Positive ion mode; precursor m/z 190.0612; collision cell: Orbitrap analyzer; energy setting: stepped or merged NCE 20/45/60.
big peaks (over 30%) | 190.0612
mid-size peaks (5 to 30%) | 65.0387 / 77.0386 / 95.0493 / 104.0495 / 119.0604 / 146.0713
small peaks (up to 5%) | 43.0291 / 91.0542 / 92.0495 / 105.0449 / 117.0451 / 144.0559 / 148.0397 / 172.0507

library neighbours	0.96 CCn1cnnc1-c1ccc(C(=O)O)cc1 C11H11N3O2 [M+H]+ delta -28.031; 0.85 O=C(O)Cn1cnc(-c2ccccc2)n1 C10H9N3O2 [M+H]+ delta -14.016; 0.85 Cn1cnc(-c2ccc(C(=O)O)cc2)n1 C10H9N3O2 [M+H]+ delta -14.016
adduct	[M+H]+
neutral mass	189.0538
formula	C9H7N3O2
fragments	146.0713 C8H8N3+, 144.0559 C8H6N3+, 95.0493 C6H7O+, 77.0386 C6H5+
diagnostic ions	77.0386 = phenyl
smiles	O=C(O)c1ccc(-c2ncn[nH]2)cc1
